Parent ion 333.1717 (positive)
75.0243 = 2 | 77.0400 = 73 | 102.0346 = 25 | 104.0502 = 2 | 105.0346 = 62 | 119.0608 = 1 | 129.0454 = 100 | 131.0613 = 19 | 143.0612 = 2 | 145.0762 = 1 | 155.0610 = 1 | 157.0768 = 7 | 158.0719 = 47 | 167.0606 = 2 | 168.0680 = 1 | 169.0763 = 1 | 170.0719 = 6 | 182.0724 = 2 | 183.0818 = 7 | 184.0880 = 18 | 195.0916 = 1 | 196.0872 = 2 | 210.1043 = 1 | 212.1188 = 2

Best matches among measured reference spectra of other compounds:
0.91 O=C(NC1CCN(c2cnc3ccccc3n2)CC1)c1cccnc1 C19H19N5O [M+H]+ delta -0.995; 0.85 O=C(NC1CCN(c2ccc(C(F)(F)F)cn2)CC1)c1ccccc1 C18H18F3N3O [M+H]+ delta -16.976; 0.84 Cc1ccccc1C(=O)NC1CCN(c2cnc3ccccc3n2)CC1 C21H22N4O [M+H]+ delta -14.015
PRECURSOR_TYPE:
[M+H]+
Computed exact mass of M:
332.1637
Formulas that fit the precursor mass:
C12H22ClFN8 (+1.3 ppm), C20H20N4O (+2.1 ppm), C18H25N2O2P (-2.8 ppm), C15H20F4N4 (+6.1 ppm), C14H25ClN4O3 (+8.7 ppm); 41 CHNOPSFCl formulas within 10 ppm
State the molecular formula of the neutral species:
C20H20N4O
Main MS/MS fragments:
129.0454 C8H5N2+; 105.0346 C7H5O+; 77.0400 C6H5+
Anyone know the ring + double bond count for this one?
13
What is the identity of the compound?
N-[1-(quinoxalin-2-yl)piperidin-4-yl]benzamide
Output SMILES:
O=C(NC1CCN(c2cnc3ccccc3n2)CC1)c1ccccc1
MS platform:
Bruker timsTOF Pro 2
CE:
60 eV
CCS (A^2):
182.6
